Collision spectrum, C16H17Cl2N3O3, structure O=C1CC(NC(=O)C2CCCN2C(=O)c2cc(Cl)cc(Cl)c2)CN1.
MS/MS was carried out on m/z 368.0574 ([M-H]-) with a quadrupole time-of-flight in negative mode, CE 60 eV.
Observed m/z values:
111.021 (0.60),
125.035 (0.03),
139.051 (1.00),
144.960 (0.03),
150.014 (0.03),
178.006 (0.31),
206.037 (0.02),
206.042 (0.02)
